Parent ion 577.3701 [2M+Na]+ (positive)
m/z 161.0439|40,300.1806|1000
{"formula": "C14H23N5O", "fragments": "300.1806 C14H23N5NaO+, 161.0439 C5H6N4NaO+", "smiles": "Cc1c(NC(=O)NC2CC2C2CCCCC2)nnn1C", "instrument": "Bruker timsTOF Pro 2", "collision_energy": "20/40/60 eV combined", "ccs": "260.3"}
